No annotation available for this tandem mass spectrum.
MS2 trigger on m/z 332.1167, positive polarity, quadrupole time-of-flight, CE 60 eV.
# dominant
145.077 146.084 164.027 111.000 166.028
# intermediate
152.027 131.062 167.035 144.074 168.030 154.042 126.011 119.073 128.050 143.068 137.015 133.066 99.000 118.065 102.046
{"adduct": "[M+H]+", "neutral_mass": "331.1088", "formula": "C17H18ClN3O2", "rdbe": "10", "groups": "amide, benzene ring, pyrazole, aryl chloride, alkyne", "smiles": "C#CCOCCC(=O)Nc1c(C)c(C)nn1-c1ccc(Cl)cc1"}
